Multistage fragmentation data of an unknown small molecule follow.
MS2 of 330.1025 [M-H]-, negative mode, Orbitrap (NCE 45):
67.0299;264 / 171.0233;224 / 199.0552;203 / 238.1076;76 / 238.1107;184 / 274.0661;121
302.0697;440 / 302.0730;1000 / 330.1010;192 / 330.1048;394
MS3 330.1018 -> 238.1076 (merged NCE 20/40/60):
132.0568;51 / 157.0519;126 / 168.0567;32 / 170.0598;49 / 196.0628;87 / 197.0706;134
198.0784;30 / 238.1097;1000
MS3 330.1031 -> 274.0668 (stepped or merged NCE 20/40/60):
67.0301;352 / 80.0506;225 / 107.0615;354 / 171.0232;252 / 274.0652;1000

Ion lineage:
C15H16N5O2S- -(C2H4N2)-> C13H12N3O2S-
Q: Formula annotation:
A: C15H17N5O2S
Q: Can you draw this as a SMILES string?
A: n1ccc(S(=O)(=O)Nc2cccc3cn[nH]c23)n1CC1CCC1
